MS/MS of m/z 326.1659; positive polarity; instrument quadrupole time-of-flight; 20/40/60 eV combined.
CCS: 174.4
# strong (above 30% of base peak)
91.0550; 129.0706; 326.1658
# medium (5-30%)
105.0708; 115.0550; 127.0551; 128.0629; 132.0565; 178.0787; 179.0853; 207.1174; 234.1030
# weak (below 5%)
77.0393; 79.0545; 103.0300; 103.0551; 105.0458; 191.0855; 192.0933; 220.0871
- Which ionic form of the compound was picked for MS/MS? [M+H]+
- Empirical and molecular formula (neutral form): C22H19N3
- Write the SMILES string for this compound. N#Cc1cccnc1N1CCc2ccccc2C1Cc1ccccc1
